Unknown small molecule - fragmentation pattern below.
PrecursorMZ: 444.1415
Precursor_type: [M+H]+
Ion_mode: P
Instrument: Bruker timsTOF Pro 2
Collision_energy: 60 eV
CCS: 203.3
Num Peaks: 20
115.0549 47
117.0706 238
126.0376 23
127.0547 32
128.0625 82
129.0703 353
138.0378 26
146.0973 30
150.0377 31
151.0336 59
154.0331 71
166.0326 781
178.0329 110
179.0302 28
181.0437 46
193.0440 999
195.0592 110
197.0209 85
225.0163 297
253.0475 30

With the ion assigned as [M+H]+, the free molecule has mass 444.1415 - 1.0073 = 443.1342.
232 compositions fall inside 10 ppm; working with C22H25N3O3S2 (+1.1 ppm; RDBE 12).
Consistent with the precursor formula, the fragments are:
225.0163 C9H9N2OS2+, loss of C13H17NO2
197.0209 C8H9N2S2+, loss of C14H17NO3
195.0592 C9H11N2OS+, loss of C13H15NO2S
193.0440 C9H9N2OS+, loss of C13H17NO2S
178.0329 C9H8NOS+, loss of C13H18N2O2S
154.0331 C7H8NOS+, loss of C15H18N2O2S
129.0703 C10H9+, loss of C12H17N3O3S2
128.0625 C10H8+, loss of C12H18N3O3S2
117.0706 C9H9+, loss of C13H17N3O3S2
For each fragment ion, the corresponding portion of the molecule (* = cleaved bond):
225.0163 *SCc1nc2sc(C)c(C)c2c(=O)[nH]1
195.0592 *Cc1nc2sc(C)c(C)c2c(=O)[nH]1
193.0440 *Cc1nc2sc(C)c(C)c2c(=O)[nH]1
129.0703 *CC1(*)Cc2ccccc2C1
The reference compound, Cc1sc2nc(CSC(C)C(=O)NC3(CO)Cc4ccccc4C3)[nH]c(=O)c2c1C, has the formula C22H25N3O3S2.
